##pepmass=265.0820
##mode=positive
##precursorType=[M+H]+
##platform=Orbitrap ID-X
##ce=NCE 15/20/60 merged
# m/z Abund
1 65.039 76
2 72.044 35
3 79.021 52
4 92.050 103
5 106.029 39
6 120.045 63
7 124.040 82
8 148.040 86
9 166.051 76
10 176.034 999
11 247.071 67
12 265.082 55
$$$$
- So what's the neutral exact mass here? 264.0746
- Possible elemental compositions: C12H12N2O5 (+0.4 ppm), C10H14F2N2O2S (+1.2 ppm), C7H15F3N2O3S (-3.1 ppm), C9H13FN2O6 (-3.9 ppm), C13H8N6O (-4.7 ppm); 15 CHNOPSFCl formulas within 5 ppm
- Write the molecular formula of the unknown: C12H12N2O5
- MS2 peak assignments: 247.071 C12H11N2O4+, 176.034 C9H6NO3+, 148.040 C8H6NO2+, 120.045 C7H6NO+, 106.029 C6H4NO+, 92.050 C6H6N+, 72.044 C3H6NO+, 65.039 C5H5+
- What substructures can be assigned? carboxylic acid, amide, lactam, benzene ring
- Structure, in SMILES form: O=C(O)CCNC(=O)c1ccc2c(c1)OCC(=O)N2
